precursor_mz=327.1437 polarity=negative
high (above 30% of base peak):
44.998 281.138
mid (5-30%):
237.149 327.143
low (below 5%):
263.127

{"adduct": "[M+HCOO]-", "candidate_formulas": "C10H23ClN4O3 (-1.3 ppm), C13H21F3O3 (+4.3 ppm), C15H22O5 (-4.3 ppm), C11H18F4N4 (-4.5 ppm); 10 CHNOPSFCl formulas within 5 ppm", "formula": "C15H22O5", "rdbe": "5", "class": "Lipids and lipid-like molecules > Prenol lipids > Terpene lactones", "name": "Lactarorufin B", "smiles": "CC1(CO)CC2C(O)C3=C(CC(C)(O)C2C1)C(=O)OC3", "instrument": "Orbitrap ID-X", "collision_energy": "NCE 20"}
